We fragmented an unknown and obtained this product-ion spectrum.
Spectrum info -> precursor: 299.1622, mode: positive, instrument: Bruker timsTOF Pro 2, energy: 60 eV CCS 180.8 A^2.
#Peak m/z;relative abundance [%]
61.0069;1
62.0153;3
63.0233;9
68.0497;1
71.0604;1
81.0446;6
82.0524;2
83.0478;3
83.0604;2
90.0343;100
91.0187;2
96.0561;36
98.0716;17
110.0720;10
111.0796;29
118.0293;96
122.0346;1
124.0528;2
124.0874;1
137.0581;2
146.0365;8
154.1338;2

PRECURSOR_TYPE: [M+H]+
So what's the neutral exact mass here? 298.1542
What's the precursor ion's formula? C15H19N6O+
What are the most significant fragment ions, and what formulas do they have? 110.0720 C5H8N3+; 98.0716 C4H8N3+; 96.0561 C4H6N3+
Any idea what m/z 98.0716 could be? C4H8N3+
Lost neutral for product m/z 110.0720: C10H11N3O
Which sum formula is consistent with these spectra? C15H18N6O
Determine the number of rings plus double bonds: 10
Does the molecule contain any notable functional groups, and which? amide, benzene ring, pyrazole
SMILES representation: c1(C(=O)Nc2cc(CC(C)C)nn2C)ccc2[nH]nnc2c1
